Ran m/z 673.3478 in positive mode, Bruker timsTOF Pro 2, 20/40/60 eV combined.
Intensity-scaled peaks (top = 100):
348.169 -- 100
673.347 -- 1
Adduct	[2M+Na]+
Formula	C19H23N3O2
Fragments	348.169 C19H23N3NaO2+
